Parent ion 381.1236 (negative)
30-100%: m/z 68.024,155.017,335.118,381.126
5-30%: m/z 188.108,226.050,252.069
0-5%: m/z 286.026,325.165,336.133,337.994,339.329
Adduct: [M+HCOO]-
Neutral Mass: 336.1256
Formula: C15H20N4O3S
Neutral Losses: CH2O2 (formic acid from the adduct) to 335.118
Smiles: Cc1cccc(S(=O)(=O)N2CCCC(O)(Cn3ccnn3)C2)c1
Instrument: Bruker timsTOF Pro 2
Collision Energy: stepped 20/40/60 eV
Ccs: 181.3
